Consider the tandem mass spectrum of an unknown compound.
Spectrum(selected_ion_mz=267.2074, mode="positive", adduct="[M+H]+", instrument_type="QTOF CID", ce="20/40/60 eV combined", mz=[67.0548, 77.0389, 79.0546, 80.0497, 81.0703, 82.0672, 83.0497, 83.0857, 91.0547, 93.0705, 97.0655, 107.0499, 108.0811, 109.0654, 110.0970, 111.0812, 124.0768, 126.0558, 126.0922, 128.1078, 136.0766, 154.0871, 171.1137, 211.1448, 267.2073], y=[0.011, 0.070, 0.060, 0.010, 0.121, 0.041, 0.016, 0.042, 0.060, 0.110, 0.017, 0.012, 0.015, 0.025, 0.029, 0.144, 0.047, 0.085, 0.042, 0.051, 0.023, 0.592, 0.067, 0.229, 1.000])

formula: C15H26N2O2
smiles: CCC(CC1CC1)NC(=O)N1CCC2(CCOC2)C1
name: N-(1-cyclopropylbutan-2-yl)-2-oxa-7-azaspiro[4.4]nonane-7-carboxamide
